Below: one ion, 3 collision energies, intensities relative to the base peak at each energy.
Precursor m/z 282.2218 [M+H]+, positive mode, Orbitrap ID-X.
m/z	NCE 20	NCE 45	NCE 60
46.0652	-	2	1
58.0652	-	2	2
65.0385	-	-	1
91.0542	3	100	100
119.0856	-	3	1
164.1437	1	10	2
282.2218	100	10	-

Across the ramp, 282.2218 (C20H28N+) is the base peak at the low end and 91.0542 (C7H7+) at the high end.
Give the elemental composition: C20H27N. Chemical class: Benzene and substituted derivatives / Phenylpropylamines. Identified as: Alverine. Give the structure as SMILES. CCN(CCCc1ccccc1)CCCc1ccccc1.
